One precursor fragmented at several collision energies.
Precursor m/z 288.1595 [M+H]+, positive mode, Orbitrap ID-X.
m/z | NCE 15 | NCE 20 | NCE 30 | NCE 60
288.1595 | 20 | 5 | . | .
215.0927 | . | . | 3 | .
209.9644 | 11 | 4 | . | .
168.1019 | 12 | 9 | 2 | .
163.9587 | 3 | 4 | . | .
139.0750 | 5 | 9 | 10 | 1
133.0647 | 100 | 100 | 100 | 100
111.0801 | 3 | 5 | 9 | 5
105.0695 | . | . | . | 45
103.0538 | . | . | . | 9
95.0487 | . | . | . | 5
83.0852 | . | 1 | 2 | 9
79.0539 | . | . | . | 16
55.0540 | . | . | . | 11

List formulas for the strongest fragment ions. 168.1019 C9H14NO2+, 133.0647 C9H9O+, 105.0695 C8H9+, 79.0539 C6H7+, 55.0540 C4H7+. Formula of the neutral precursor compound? C17H21NO3. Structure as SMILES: O=C(NCc1cccc2c1OCC2)C12CCCC1OCC2.
